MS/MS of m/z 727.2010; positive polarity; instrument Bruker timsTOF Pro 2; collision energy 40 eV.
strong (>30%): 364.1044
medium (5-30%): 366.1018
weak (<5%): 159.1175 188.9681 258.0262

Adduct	[2M+H]+
Formula	C18H21NO3S2
Fragments	364.1044 C18H22NO3S2+; 159.1175 C12H15+
Rdbe	9
Groups	amide; sulfone; benzene ring; pyrrolidine; thiophene
Smiles	Cc1ccc(C2CCN(C(=O)c3ccc(S(C)(=O)=O)s3)C2)c(C)c1
